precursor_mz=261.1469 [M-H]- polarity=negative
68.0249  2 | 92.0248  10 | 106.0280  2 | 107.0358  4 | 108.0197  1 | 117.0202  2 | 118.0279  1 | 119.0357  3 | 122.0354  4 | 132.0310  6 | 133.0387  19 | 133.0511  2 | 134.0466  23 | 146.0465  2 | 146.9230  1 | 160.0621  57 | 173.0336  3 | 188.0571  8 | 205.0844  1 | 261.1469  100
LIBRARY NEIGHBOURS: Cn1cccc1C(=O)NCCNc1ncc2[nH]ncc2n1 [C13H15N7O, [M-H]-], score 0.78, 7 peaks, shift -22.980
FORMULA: C12H18N6O
SMILES: CC(Nc1ncnc2nc[nH]c12)C(=O)NC(C)(C)C
NAME: N-tert-butyl-2-[(7H-purin-6-yl)amino]propanamide
INSTRUMENT: Orbitrap ID-X
COLLISION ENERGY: stepped or merged NCE 20/45/60
